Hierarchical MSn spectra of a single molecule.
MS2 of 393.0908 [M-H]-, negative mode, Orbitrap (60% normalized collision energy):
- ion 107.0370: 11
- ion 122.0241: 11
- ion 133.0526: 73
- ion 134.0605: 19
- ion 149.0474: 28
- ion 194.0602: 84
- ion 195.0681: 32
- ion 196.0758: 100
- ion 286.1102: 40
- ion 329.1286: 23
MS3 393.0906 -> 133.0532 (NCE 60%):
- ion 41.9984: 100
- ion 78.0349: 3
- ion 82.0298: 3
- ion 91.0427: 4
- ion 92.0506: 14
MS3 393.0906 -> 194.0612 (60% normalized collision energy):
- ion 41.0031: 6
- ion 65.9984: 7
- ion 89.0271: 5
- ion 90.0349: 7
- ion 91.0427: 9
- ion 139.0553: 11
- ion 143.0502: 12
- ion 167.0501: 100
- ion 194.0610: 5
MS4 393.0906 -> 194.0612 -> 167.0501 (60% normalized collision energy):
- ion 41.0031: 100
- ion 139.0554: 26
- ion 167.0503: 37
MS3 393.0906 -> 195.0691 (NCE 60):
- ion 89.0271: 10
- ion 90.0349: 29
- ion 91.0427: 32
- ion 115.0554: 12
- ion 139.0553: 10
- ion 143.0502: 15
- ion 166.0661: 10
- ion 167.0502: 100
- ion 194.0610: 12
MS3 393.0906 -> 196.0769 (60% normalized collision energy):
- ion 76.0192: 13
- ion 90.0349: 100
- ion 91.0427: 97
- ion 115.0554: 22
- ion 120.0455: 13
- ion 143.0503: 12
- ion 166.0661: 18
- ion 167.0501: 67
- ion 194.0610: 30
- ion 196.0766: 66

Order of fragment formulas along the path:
C21H17N2O4S- -(C13H10NO3S)-> C8H7NO-
C21H17N2O4S- -(C8H9NO3S)-> C13H8NO- -(CHN)-> C12H7O-
C21H17N2O4S- -(C8H7NO3S)-> C13H10NO-
State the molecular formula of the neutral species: C21H18N2O4S. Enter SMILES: CC(=O)Nc1ccc(S(=O)(=O)Nc2ccc(C(=O)c3ccccc3)cc2)cc1. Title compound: N-[4-[(4-benzoylphenyl)sulfamoyl]phenyl]acetamide.
